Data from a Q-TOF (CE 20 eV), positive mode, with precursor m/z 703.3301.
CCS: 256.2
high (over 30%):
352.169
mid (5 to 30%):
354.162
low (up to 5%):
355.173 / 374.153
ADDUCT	[2M+H]+
FORMULA	C17H25N3O3S
